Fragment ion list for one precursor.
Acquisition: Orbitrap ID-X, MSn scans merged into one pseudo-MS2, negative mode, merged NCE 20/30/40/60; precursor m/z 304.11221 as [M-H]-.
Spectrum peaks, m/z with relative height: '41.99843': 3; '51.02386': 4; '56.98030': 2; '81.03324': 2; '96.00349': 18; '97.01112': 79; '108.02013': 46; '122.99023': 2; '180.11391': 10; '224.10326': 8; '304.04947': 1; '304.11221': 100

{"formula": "C15H19N3O2S", "smiles": "O=C(Cc1cccs1)Nc1cnn(CC2CCOCC2)c1"}
